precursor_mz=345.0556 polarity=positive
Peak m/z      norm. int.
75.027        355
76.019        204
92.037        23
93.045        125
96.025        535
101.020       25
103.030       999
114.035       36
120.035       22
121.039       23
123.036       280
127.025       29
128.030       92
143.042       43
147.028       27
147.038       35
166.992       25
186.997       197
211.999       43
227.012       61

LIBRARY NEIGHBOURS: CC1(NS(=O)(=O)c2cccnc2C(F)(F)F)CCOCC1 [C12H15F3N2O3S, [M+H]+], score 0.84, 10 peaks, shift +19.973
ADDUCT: [M+H]+
FORMULA: C11H15F3N2O3S2
FRAGMENTS: 211.999 C6H5F3NO2S+; 186.997 C6H4FN2O2S+; 128.030 C6H4F2N+; 75.027 C3H7S+
GROUPS: alcohol; sulfonamide; thioether; pyridine; trifluoromethyl
SMILES: CSC(CO)C(C)NS(=O)(=O)c1cccnc1C(F)(F)F
NAME: N-[4-hydroxy-3-(methylsulfanyl)butan-2-yl]-2-(trifluoromethyl)pyridine-3-sulfonamide
INSTRUMENT: Bruker timsTOF Pro 2
COLLISION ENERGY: 60 eV
